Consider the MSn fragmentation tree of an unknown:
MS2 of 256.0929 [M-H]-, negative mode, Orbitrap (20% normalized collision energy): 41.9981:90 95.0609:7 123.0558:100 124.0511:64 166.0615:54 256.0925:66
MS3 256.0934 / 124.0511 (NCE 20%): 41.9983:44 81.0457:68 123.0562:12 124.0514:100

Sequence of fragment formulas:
C10H14N3O5-, minus C5H8O4 gives C5H6N3O-
Formula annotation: C10H15N3O5
Putative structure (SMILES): Cc1cn(C2OC(CO)C(O)C2O)c(=O)nc1N
Which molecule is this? 5-Methylcytidine
